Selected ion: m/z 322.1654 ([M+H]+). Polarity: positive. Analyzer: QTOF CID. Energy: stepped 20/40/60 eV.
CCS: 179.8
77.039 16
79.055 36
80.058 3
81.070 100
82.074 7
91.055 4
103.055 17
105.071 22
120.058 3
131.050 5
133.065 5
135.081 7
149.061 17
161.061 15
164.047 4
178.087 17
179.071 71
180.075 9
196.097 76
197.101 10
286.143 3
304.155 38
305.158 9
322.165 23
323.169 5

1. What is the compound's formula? C17H23NO5
2. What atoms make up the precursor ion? C17H24NO5+
3. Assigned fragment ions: 304.155 C17H22NO4+, 196.097 C10H14NO3+, 179.071 C10H11O3+, 81.070 C6H9+, 79.055 C6H7+
4. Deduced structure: COc1cc(C(=O)O)ccc1CCNC(=O)C1CCC(O)CC1
